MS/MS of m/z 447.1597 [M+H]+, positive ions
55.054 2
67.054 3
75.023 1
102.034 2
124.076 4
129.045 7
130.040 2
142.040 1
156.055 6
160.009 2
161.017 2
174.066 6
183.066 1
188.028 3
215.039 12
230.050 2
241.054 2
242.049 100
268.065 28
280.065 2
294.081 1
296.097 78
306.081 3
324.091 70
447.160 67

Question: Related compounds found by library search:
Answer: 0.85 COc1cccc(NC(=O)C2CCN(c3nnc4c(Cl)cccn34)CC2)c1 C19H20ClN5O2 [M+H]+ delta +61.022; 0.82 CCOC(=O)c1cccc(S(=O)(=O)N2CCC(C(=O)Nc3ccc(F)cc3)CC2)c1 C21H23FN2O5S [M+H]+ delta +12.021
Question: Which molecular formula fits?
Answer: C23H22N6O2S
Question: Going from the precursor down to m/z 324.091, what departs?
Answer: C7H9NO
Question: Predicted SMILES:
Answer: COc1cccc(NC(=O)C2CCN(c3nc4ccc(-c5cncnc5)nc4s3)CC2)c1
Question: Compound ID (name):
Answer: N-(3-METHOXYPHENYL)-1-[5-(PYRIMIDIN-5-YL)-[1,3]THIAZOLO[5,4-B]PYRIDIN-2-YL]PIPERIDINE-4-CARBOXAMIDE
Question: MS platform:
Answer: Orbitrap ID-X, MSn scans merged into one pseudo-MS2
Question: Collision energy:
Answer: NCE 20/30/40/60 merged
